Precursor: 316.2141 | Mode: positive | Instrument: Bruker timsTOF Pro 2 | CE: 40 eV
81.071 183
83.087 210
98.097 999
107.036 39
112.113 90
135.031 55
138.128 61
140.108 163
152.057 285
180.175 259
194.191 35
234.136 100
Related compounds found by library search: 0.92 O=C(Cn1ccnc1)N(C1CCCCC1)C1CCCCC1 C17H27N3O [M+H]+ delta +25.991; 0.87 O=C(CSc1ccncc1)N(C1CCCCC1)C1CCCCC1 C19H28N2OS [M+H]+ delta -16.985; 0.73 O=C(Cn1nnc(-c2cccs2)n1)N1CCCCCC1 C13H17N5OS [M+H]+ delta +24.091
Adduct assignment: [M+H]+
Molecular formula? C17H25N5O
Molecular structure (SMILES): N#Cc1ncn(CC(=O)N(C2CCCCC2)C2CCCCC2)n1
